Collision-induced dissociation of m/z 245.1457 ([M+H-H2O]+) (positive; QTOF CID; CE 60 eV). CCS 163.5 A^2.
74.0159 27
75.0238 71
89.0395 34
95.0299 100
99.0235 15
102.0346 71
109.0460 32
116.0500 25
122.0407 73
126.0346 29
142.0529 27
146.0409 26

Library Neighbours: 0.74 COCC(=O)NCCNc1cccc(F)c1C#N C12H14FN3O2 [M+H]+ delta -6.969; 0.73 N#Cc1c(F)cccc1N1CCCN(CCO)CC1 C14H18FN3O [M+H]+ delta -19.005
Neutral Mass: 262.1481
Formula: C15H19FN2O
Diagnostic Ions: 109.0460 = fluorobenzyl
Smiles: N#Cc1c(F)cccc1NCC(O)C1CCCCC1
